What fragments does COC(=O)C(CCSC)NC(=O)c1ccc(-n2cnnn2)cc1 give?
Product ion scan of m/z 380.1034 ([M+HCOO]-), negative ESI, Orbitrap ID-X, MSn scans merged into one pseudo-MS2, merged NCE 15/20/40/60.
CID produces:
41.9983 3, 46.9958 31, 90.0347 4, 115.0302 3, 116.0380 53, 117.0457 47, 142.0409 26, 144.0328 16, 182.0722 8, 198.0670 14, 199.0749 6, 200.0464 4, 212.0464 10, 213.0543 19, 226.0620 20, 246.0704 15, 247.0544 9, 274.0655 22, 302.0717 3, 334.0980 100
